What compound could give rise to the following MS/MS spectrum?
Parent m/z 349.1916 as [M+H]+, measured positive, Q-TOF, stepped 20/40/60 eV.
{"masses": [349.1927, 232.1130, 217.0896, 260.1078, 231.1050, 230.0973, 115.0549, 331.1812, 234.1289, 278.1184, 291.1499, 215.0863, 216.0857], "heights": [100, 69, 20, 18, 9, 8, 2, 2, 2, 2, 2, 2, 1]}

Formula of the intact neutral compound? C22H24N2O2
Give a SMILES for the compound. Cc1nc2ccccc2c(-c2ccccc2)c1CC(=O)N(C)C(C)CO
Name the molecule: N-[(2R)-1-hydroxypropan-2-yl]-N-methyl-2-(2-methyl-4-phenylquinolin-3-yl)acetamide
